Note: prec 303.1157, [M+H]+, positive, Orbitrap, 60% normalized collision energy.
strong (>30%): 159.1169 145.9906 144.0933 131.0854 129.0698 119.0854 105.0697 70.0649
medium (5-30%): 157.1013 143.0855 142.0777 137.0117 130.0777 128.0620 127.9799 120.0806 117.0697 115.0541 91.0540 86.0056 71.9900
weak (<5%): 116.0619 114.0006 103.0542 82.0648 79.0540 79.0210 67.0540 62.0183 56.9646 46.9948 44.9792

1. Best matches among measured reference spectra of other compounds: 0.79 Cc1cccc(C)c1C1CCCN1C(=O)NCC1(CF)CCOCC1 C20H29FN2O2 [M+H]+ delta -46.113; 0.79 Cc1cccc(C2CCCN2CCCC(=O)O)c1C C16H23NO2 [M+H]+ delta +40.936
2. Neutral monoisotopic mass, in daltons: 302.1089
3. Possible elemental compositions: C15H20ClFO3 (-0.3 ppm), C13H22ClF3S (+0.5 ppm), C16H18N2O2S (-1.6 ppm), C24H14 (-3.7 ppm), C17H19O3P (+4.1 ppm); 25 CHNOPSFCl formulas within 5 ppm
4. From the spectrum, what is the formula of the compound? C16H18N2O2S
5. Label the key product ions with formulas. 144.0933 C11H12+, 131.0854 C10H11+, 129.0698 C10H9+, 119.0854 C9H11+, 105.0697 C8H9+
6. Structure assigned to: 4-[2-(2,3-dimethylphenyl)pyrrolidine-1-carbonyl]-2,3-dihydro-1,3-thiazol-2-one
7. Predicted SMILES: Cc1cccc(C2CCCN2C(=O)c2csc(=O)[nH]2)c1C
